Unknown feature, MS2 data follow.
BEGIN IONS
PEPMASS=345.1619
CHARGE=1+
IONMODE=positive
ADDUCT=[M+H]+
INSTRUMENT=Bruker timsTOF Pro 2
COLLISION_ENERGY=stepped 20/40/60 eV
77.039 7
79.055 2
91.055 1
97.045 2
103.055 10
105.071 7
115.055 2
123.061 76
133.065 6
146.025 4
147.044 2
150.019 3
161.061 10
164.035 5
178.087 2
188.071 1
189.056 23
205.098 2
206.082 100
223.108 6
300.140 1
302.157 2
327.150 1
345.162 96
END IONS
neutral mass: 344.1536
fragments: 206.082 C11H12NO3+, 189.056 C11H9O3+, 123.061 C8H8F+
formula: C19H21FN2O3
name: N-[(3-fluoro-4-methylphenyl)methyl]-7,7-dimethyl-4-oxo-4H,5H,6H,7H,8H-furo[3,2-c]azepine-3-carboxamide
smiles: Cc1ccc(CNC(=O)c2coc3c2C(=O)NCC(C)(C)C3)cc1F
